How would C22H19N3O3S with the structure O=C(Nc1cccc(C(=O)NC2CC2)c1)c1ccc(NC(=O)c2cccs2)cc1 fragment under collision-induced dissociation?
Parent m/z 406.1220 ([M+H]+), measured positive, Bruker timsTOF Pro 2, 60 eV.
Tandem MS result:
m/z	intensità
93.033	0.028
110.990	1.000
120.044	0.024
121.029	0.368
146.024	0.042
230.028	0.326
232.026	0.026
